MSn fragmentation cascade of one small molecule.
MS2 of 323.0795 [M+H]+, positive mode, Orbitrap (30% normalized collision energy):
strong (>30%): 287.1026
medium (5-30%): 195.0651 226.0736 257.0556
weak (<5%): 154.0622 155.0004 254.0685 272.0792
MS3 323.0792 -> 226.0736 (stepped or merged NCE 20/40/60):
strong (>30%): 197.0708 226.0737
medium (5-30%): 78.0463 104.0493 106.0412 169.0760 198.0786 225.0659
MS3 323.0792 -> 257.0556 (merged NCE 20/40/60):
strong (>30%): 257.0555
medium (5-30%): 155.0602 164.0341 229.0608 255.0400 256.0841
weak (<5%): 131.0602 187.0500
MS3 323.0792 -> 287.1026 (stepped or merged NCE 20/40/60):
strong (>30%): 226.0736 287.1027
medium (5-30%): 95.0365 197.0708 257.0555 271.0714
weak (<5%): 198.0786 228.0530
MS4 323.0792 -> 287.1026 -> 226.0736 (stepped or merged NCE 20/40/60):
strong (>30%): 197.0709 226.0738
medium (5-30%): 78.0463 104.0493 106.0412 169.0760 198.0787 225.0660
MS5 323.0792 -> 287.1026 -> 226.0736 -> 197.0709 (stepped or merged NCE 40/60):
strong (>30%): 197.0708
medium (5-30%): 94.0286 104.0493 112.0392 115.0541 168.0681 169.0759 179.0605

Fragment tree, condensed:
C15H16ClN2O4+ -(C2H6ClO2)-> C13H10N2O2+
C15H16ClN2O4+ -(C2H7Cl)-> C13H9N2O4+
C15H16ClN2O4+ -(ClH)-> C15H15N2O4+ -(C2H5O2)-> C13H10N2O2+ -(CHO)-> C12H9N2O+
Q: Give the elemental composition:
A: C15H15ClN2O4
Q: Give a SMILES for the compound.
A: COc1cc(C(=O)Nc2cccc(Cl)n2)cc(OC)c1OC
